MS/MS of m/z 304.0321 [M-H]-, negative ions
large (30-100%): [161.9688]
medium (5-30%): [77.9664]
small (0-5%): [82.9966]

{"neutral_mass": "305.0392", "formula": "C11H15NO5S2", "precursor_ion": "C11H14NO5S2-", "fragments": "161.9688 C4H4NO2S2-, 77.9664 NO2S-", "smiles": "O=C(O)C1(CNS(=O)(=O)c2cccs2)CCOCC1", "instrument": "Bruker timsTOF Pro 2", "collision_energy": "40 eV", "ccs": "163.0"}
